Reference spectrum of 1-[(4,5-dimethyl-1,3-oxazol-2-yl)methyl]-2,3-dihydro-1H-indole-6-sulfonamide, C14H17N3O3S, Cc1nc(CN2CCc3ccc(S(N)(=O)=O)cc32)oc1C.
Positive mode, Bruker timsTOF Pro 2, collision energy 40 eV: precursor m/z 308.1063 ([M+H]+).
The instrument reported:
110.0609[100] [C6H8NO+], 211.0541[34] [C9H11N2O2S+], 130.0659[7] [C9H8N+], 185.1077[6] [C12H13N2+], 227.1189[5] [C14H15N2O+], 183.0924[4] [C12H11N2+], 131.0737[4] [C9H9N+], 184.1002[4], 132.0812[4] [C9H10N+], 143.0735[3]
